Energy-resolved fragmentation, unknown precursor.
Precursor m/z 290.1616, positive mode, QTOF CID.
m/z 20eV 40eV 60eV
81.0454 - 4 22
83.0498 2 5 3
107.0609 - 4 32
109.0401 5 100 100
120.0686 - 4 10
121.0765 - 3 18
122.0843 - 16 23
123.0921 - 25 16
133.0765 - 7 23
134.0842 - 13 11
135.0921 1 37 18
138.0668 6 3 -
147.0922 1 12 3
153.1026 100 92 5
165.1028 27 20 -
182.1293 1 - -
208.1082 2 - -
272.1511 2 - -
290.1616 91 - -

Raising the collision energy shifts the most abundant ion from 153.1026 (C8H13N2O+) to 109.0401 (C5H5N2O+).
What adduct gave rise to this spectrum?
[M+H]+
Determine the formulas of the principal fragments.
165.1028 C9H13N2O+; 153.1026 C8H13N2O+; 147.0922 C9H11N2+; 135.0921 C8H11N2+; 134.0842 C8H10N2+; 133.0765 C8H9N2+; 123.0921 C7H11N2+; 122.0843 C7H10N2+
Which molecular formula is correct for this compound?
C14H19N5O2
Top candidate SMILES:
Cc1nc(C(=O)NCC2CCOC2c2nccn2C)c[nH]1
